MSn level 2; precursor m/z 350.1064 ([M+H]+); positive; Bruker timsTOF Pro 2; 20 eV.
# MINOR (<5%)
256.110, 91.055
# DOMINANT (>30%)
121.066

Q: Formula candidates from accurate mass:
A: C17H17ClFN3O2 (-0.6 ppm), C15H13F2N5O3 (+1.4 ppm), C17H19NO5S (+2.1 ppm), C16H22Cl2FNO2 (-5.8 ppm), C10H19F3N3O5P (-6.6 ppm); 85 CHNOPSFCl formulas within 10 ppm
Q: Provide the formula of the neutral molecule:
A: C17H19NO5S
Q: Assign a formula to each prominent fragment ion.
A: 121.066 C8H9O+
Q: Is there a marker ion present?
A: 91.055 = benzyl/tropylium
Q: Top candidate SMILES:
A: COc1cccc(CN(C)S(=O)(=O)c2ccc3c(c2)OCCO3)c1
